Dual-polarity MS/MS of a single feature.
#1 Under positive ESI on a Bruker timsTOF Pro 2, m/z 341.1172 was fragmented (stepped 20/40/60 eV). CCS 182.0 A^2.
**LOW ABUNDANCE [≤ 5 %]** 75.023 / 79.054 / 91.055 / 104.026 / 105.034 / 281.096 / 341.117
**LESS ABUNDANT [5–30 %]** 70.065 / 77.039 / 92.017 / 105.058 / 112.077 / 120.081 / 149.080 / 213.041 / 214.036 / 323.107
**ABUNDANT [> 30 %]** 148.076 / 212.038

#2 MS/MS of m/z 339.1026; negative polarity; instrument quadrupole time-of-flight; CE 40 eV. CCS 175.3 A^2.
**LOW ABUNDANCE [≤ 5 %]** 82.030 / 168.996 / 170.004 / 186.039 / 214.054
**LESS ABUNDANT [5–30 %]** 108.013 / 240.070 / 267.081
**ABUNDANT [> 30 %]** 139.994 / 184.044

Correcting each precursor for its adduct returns 340.1099 from 341.1172 as [M+H]+; 340.1099 from 339.1026 as [M-H]-.
State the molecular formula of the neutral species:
C15H20N2O5S
Determine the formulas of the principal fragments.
from the [M+H]+ precursor, 212.038 C9H10NO3S+, 148.076 C9H10NO+, 112.077 C6H10NO+, 92.017 C2H6NOS+, 70.065 C4H8N+
Identify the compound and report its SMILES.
CN(C)S(=O)(=O)c1ccc(C(=O)N(CCC(=O)O)C2CC2)cc1
